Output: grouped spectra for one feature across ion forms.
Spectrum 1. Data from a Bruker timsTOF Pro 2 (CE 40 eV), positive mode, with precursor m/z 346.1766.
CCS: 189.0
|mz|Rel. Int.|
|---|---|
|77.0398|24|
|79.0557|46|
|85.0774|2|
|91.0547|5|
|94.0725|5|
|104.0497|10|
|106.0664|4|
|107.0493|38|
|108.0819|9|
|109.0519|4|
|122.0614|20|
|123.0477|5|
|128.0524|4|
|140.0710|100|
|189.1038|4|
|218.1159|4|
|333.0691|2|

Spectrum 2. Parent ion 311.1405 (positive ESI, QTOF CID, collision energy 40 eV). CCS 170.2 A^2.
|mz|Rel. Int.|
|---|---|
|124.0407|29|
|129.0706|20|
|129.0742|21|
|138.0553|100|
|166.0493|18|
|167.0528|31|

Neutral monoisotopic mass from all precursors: 328.1428 from 346.1766 as [M+NH4]+; 328.1438 from 311.1405 as [M+H-H2O]+.
Formula	C18H20N2O4
Fragments	from the [M+H-H2O]+ precursor, 166.0493 C8H8NO3+, 138.0553 C7H8NO2+, 129.0706 C10H9+, 124.0407 C6H6NO2+
Smiles	Cc1cc(O)cc(=O)n1CC(=O)NC1c2ccccc2CCC1O
